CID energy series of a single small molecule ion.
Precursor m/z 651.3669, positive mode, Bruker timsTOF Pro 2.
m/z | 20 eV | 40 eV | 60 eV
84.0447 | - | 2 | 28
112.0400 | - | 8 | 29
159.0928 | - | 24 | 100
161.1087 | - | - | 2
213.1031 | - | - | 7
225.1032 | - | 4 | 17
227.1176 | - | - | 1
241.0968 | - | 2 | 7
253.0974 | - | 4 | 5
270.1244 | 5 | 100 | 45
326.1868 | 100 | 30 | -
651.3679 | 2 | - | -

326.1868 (C19H24N3O2+) is most intense at low collision energy but is overtaken by 159.0928 (C10H11N2+) at high collision energy.
Which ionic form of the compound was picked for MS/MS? [2M+H]+. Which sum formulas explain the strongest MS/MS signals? 326.1868 C19H24N3O2+, 270.1244 C15H16N3O2+, 225.1032 C14H13N2O+, 159.0928 C10H11N2+, 84.0447 C4H6NO+. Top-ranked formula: C19H23N3O2. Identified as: 1-tert-butyl-4-[3-(2,3-dihydro-1H-inden-5-yl)-1,2,4-oxadiazol-5-yl]pyrrolidin-2-one. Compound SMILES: c12cc(-c3noc(C4CC(=O)N(C(C)(C)C)C4)n3)ccc1CCC2.
